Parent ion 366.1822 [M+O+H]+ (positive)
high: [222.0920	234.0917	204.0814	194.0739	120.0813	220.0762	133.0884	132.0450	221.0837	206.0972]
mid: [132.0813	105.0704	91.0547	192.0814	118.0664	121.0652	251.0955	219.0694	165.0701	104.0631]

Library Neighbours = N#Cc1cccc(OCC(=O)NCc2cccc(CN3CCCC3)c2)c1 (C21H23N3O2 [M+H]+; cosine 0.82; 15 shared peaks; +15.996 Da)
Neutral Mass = 349.1790
Formula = C21H23N3O2
Diagnostic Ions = 91.0547 = benzyl/tropylium
Smiles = N#Cc1ccc(OCC(=O)NCc2cccc(CN3CCCC3)c2)cc1
Instrument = Bruker timsTOF Pro 2
Collision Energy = 40 eV
Ccs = 186.1
